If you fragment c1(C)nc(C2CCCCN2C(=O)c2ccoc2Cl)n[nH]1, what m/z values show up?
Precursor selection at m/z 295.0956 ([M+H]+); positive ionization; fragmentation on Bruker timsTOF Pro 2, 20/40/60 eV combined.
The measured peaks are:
(128.974; 100) [C5H2ClO2+], (295.097; 54) [C13H16ClN4O2+], (150.103; 26) [C8H12N3+], (86.964; 18),
(72.984; 13) [C3H2Cl+], (226.039; 4), (100.979; 4) [C4H2ClO+], (259.119; 4) [C13H15N4O2+],
(193.109; 4) [C9H13N4O+], (138.103; 4) [C7H12N3+], (122.072; 3) [C6H8N3+], (84.081; 3) [C5H10N+],
(96.056; 2) [C4H6N3+]
CCS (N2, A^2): 163.9
